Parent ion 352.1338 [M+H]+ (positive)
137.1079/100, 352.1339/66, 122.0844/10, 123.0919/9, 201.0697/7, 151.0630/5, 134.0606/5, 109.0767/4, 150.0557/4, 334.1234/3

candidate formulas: C16H21N3O4S (+3.5 ppm), C10H22N7O3PS (+6.5 ppm), C15H24F2NO2PS (+9.1 ppm); 74 CHNOPSFCl formulas within 10 ppm
formula: C16H21N3O4S
fragments: 151.0630 C8H9NO2+, 150.0557 C8H8NO2+, 137.1079 C8H13N2+, 134.0606 C8H8NO+, 123.0919 C7H11N2+, 122.0844 C7H10N2+, 109.0767 C6H9N2+
smiles: CCc1nn(C)c(CC)c1S(=O)(=O)N(C)c1ccc(C(=O)O)cc1
instrument: Bruker timsTOF Pro 2
collision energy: stepped 20/40/60 eV
